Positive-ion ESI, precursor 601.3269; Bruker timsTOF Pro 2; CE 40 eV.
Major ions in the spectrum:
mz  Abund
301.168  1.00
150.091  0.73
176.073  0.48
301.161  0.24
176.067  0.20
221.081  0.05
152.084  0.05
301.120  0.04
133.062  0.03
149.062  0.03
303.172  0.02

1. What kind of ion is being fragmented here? [2M+H]+
2. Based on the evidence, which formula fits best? C16H20N4O2
3. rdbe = 9
4. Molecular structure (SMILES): Cn1cc(CCNC(=O)N2CCc3ccc(O)cc3C2)cn1
